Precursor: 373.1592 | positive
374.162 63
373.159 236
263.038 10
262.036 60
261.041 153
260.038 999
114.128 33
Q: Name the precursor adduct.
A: [M+H]+
Q: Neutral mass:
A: 372.1508
Q: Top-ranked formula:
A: C20H24N2O3S
Q: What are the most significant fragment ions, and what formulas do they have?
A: 260.038 C13H10NO3S+, 114.128 C7H16N+
Q: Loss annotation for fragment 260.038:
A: C7H15N
Q: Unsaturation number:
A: 10
Q: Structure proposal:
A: CC1(C)CN(C(=O)c2c(NC(=O)c3ccco3)sc3c2CCC3)C1(C)C
Q: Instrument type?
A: Bruker timsTOF Pro 2
Q: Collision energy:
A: 20 eV
Q: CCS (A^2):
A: 189.7
